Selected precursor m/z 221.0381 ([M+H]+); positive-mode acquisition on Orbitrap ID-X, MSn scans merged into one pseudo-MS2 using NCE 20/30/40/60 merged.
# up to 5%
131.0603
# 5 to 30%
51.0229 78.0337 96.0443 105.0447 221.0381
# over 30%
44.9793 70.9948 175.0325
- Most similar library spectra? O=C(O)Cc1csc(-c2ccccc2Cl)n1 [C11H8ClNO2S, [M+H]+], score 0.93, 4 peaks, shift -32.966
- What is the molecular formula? C10H8N2O2S
- Molecular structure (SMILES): O=C(O)Cc1csc(-c2ccccn2)n1
